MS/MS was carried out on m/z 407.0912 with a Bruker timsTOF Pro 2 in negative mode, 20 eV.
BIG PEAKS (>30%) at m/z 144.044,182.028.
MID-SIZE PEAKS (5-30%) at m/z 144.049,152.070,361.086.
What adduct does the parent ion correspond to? [M+HCOO]-. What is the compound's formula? C17H18N2O5S. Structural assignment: COc1ccc(NC(=O)NC2CS(=O)(=O)c3ccccc32)cc1OC.
